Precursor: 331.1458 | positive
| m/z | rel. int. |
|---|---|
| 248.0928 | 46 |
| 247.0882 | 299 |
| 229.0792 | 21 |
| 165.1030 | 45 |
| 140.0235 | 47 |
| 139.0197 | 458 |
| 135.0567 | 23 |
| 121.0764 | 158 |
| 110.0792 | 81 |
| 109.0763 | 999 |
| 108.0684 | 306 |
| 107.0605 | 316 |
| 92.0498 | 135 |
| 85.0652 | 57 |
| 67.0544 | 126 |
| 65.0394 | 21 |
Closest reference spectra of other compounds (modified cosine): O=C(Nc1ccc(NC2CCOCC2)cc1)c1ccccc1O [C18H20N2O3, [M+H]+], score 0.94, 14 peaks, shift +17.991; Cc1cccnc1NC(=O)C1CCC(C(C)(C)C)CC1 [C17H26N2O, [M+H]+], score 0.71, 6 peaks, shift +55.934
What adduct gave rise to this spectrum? [M+H]+
Formula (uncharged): C18H19FN2O3
Composition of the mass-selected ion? C18H20FN2O3+
Tentative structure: O=C(Nc1ccc(NC2CCOCC2)cc1)c1c(O)cccc1F
Instrument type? Bruker timsTOF Pro 2
CE: 40 eV
CCS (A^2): 183.6
